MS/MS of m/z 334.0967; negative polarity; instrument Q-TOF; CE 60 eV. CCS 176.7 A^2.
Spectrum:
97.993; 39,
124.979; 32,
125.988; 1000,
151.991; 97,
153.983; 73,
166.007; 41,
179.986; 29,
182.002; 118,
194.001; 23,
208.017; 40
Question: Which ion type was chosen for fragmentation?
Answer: [M-H]-
Question: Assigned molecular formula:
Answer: C16H18ClN3O3
Question: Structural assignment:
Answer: Cn1cc(C2(C)CN(C(=O)c3ccc(O)c(Cl)c3)CCO2)cn1
